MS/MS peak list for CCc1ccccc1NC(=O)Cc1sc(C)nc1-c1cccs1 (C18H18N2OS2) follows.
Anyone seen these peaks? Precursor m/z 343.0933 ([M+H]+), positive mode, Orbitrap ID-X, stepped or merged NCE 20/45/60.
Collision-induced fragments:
strong (>30%): 152.9825 194.0091 [C9H8NS2+] 343.0925 [C18H19N2OS2+]
medium (5-30%): 120.0806 [C8H10N+] 122.0963 [C8H12N+] 130.0650 [C9H8N+] 154.9982 222.0041 [C10H8NOS2+]
weak (<5%): 94.0650 [C6H8N+] 97.0105 [C5H5S+] 111.0262 121.0105 122.0183 153.9904 195.0169 [C9H9NS2+] 240.0842
